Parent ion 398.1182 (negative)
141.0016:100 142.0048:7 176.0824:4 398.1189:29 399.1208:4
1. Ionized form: [M-H]-
2. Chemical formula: C20H21N3O4S
3. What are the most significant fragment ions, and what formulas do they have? 176.0824 C9H10N3O-, 141.0016 C6H5O2S-
4. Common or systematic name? 1-{5-[(benzenesulfonyl)methyl]furan-2-carbonyl}-2-(1H-imidazol-2-yl)piperidine
5. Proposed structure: O=C(c1ccc(CS(=O)(=O)c2ccccc2)o1)N1CCCCC1c1ncc[nH]1
6. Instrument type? Bruker timsTOF Pro 2
7. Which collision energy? 20 eV
8. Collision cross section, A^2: 186.5
